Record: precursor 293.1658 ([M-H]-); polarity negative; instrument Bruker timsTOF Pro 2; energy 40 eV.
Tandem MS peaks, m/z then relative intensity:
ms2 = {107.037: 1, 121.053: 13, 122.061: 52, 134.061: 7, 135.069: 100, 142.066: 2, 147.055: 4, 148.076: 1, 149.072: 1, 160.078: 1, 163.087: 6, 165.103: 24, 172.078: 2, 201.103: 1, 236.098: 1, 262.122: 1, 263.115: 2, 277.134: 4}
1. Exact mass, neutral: 294.1732
2. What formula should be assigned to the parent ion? C19H21N2O-
3. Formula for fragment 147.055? C8H7N2O-
4. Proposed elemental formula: C19H22N2O
5. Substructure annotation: methoxy, secondary amine, benzene ring, pyridine, alkyne
6. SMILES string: C#CCC(NCc1ncc(C)c(OC)c1C)c1ccccc1
